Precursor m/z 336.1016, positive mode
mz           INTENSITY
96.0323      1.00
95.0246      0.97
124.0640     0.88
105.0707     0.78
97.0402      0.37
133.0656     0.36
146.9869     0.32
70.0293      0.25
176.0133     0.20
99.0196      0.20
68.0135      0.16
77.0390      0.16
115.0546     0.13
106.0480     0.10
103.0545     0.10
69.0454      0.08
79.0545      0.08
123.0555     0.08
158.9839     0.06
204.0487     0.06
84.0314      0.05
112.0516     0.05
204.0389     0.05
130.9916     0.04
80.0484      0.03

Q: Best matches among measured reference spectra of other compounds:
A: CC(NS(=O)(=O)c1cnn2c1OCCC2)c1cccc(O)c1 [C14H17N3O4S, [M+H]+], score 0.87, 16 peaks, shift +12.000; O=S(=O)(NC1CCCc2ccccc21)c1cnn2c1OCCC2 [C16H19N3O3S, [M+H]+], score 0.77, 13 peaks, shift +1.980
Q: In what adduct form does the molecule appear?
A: [M+H]+
Q: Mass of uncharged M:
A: 335.0940
Q: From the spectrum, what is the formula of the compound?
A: C15H17N3O4S
Q: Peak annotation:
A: 124.0640 C6H8N2O+, 105.0707 C8H9+, 97.0402 C4H5N2O+, 96.0323 C4H4N2O+, 95.0246 C4H3N2O+
Q: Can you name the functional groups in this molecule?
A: phenol, sulfonamide, benzene ring, pyrazole
Q: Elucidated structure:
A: O=S(=O)(NC1CCc2c(O)cccc21)c1cnn2c1OCCC2
Q: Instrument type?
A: Bruker timsTOF Pro 2
Q: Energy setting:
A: 60 eV
Q: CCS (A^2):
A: 170.8
